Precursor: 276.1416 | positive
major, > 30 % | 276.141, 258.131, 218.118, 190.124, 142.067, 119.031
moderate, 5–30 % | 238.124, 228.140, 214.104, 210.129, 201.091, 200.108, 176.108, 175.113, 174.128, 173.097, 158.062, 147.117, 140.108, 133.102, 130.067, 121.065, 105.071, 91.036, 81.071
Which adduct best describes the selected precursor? [M+H]+
Neutral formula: C13H19F2NO3
What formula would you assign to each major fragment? 258.131 C13H18F2NO2+; 214.104 C11H14F2NO+; 210.129 C12H17FNO+; 119.031 C5H5F2O+; 91.036 C4H5F2+
Candidate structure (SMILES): CC1(C(=O)N2CCCC(CCC(=O)O)C2)CC1(F)F
Instrument: Bruker timsTOF Pro 2
Energy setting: 20 eV
